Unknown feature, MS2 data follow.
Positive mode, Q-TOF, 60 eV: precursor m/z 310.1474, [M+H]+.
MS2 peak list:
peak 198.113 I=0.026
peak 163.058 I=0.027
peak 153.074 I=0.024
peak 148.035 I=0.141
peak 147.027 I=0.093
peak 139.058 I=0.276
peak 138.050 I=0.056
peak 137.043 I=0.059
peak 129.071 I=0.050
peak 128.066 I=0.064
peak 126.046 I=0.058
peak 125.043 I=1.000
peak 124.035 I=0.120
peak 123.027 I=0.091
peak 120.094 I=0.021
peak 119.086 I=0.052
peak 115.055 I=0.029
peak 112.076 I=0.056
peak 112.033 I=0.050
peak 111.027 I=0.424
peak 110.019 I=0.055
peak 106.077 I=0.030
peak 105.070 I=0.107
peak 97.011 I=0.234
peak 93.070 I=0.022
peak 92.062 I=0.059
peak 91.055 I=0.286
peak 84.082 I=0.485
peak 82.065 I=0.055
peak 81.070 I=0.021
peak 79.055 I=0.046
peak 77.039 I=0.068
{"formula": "C16H23NO3S", "smiles": "Cc1cc(CCCC(=O)N2CCC(C)(C(=O)O)C2)c(C)s1", "name": "1-[4-(2,5-dimethylthiophen-3-yl)butanoyl]-3-methylpyrrolidine-3-carboxylic acid"}
